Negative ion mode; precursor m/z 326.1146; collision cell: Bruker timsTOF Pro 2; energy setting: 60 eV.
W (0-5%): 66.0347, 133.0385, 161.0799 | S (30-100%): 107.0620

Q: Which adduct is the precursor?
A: [M-H]-
Q: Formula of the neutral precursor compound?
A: C17H17N3O4
Q: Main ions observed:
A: 107.0620 C6H7N2-
Q: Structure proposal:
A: Cc1cccc(NC(=O)CCNC(=O)c2ccc3c(c2)OCO3)n1
Q: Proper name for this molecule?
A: 3-[(1,3-dioxaindan-5-yl)formamido]-N-(6-methylpyridin-2-yl)propanamide
